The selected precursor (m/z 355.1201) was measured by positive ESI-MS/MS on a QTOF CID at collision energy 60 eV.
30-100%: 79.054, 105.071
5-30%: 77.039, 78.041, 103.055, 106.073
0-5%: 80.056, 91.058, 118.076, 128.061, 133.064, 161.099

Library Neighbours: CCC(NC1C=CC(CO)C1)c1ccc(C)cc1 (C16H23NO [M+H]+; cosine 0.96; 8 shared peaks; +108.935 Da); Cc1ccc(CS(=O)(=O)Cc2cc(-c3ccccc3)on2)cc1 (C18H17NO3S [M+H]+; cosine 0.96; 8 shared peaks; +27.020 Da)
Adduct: [M+Na]+
Formula: C16H20N4O2S
Precursor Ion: C16H20N4NaO2S+
Name: N-(1-tert-butyl-4-cyano-1H-pyrazol-3-yl)-1-(3-methylphenyl)methanesulfonamide
Smiles: Cc1cccc(CS(=O)(=O)Nc2nn(C(C)(C)C)cc2C#N)c1
